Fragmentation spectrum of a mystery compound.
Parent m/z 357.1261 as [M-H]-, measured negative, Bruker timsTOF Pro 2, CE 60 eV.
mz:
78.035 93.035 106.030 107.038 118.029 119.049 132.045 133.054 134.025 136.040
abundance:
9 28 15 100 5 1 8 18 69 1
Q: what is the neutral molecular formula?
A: C19H19FN2O4
Q: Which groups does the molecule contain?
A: carboxylic acid; amide; phenol; tertiary amine; benzene ring; pyrrolidine; aryl fluoride
Q: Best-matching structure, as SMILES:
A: O=C(O)c1cc(NC(=O)C2CCCN2Cc2ccc(F)cc2)ccc1O
